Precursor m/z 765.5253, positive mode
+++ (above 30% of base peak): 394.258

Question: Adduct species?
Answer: [2M+Na]+
Question: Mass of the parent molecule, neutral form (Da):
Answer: 371.2685
Question: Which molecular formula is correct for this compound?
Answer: C21H33N5O
Question: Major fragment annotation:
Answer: 394.258 C21H33N5NaO+
Question: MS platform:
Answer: Bruker timsTOF Pro 2
Question: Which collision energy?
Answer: 40 eV
Question: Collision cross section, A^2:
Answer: 279.3
